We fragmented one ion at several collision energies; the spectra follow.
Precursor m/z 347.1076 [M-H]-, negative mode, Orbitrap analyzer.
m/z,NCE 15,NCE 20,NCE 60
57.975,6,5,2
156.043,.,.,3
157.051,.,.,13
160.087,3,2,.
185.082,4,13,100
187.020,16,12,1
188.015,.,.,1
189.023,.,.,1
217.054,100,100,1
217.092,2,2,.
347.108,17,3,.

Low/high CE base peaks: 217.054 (C10H9N4S-) / 185.082 (C10H9N4-).
FORMULA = C18H16N6S
SMILES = CCn1c2ccccc2n2c(SCc3nc4ccccc4[nH]3)nnc12
